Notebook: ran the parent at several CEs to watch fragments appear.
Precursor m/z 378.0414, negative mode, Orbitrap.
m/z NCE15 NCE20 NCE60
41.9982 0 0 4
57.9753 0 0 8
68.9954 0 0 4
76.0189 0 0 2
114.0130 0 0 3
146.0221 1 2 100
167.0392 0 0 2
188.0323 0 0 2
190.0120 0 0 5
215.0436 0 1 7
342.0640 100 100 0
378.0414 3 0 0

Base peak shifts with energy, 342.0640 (C13H11F3N5OS-) first, then 146.0221 (C6H3F3N-) at the top of the ramp.
ADDUCT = [M+Cl]-
FORMULA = C13H12F3N5OS
SMILES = Cc1nnc(N2CC(NC(=O)c3ccc(C(F)(F)F)nc3)C2)s1
NAME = N-[1-(5-Methyl-1,3,4-thiadiazol-2-yl)azetidin-3-yl]-6-(trifluoromethyl)pyridine-3-carboxamide
